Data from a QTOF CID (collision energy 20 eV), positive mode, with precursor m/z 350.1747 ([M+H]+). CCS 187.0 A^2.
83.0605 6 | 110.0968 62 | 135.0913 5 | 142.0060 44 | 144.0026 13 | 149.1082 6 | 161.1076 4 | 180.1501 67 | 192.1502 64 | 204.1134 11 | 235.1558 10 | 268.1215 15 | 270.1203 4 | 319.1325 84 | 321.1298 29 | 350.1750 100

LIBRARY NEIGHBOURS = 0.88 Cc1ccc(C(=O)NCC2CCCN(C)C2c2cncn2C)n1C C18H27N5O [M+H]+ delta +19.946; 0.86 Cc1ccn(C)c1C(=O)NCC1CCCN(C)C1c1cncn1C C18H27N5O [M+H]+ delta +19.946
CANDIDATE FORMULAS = C22H23NO3 (-1.1 ppm), C17H24ClN5O (+1.4 ppm), C20H22F3NO (+5.9 ppm), C23H21F2N (+9.2 ppm); 47 CHNOPSFCl formulas within 10 ppm
FORMULA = C17H24ClN5O
FRAGMENTS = 319.1325 C16H20ClN4O+; 192.1502 C11H18N3+; 180.1501 C10H18N3+
SMILES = C(NC(=O)c1cc(Cl)cn1C)C1CCCN(C)C1c1ccnn1C
